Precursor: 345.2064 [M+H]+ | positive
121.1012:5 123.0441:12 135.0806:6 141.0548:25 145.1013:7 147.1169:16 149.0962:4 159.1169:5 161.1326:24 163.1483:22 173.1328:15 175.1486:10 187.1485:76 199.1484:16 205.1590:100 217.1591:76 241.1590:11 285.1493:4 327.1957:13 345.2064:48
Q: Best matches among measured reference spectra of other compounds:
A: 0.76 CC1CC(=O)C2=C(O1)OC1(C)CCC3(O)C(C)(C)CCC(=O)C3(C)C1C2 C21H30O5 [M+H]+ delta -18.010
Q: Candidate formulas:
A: C21H28O4 (+1.1 ppm), C12H22F2N10 (-1.7 ppm), C22H24N4 (-2.8 ppm), C15H29N4O3P (+4.1 ppm); 18 CHNOPSFCl formulas within 5 ppm
Q: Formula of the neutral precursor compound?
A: C21H28O4
Q: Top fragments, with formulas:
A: 217.1591 C15H21O+, 205.1590 C14H21O+, 187.1485 C14H19+, 161.1326 C12H17+, 141.0548 C7H9O3+
Q: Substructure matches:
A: ketone
Q: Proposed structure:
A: CC1CC(=O)C2=C(O1)OC1(C)CCC3C(C)(C)C=CC(=O)C3(C)C1C2
Q: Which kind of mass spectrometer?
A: Orbitrap ID-X
Q: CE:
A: 30% (normalized)
